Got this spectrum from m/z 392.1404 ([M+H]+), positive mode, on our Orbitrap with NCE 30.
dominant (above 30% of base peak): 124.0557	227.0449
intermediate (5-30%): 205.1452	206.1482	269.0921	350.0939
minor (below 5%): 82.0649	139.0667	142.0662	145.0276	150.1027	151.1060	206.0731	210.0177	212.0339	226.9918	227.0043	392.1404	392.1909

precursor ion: C17H20ClFN7O+
fragments: 350.0939 C14H14ClFN7O+; 269.0921 C10H14ClN6O+; 227.0449 C7H8ClN6O+; 124.0557 C7H7FN+
formula: C17H19ClFN7O
rdbe: 11
groups: aniline nitrogen; pyridine; pyrazole; pyrimidine; aryl fluoride; aryl chloride
smiles: CC(C)Oc1cc(Nc2nc(NC(C)c3ccc(F)cn3)ncc2Cl)[nH]n1
name: AZ-23
